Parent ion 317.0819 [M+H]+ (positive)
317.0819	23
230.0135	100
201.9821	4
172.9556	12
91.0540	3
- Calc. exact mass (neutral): 316.0745
- MolecularFormula: C14H18Cl2N2O2
- Give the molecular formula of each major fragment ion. 230.0135 C10H10Cl2NO+; 201.9821 C8H6Cl2NO+; 172.9556 C7H3Cl2O+
- Notes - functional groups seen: amide; tertiary amine; benzene ring; morpholine; aryl chloride
- Proposed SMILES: O=C(NCCCN1CCOCC1)c1cc(Cl)ccc1Cl
- Which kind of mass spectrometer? Orbitrap ID-X
- Collision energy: NCE 30%
